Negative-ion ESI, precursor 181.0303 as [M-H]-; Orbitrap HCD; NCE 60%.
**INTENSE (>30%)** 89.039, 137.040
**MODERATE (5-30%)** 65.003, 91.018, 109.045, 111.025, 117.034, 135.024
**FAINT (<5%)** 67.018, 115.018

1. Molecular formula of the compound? C9H7FO3
2. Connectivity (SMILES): O=C(O)C1Cc2cccc(F)c2O1
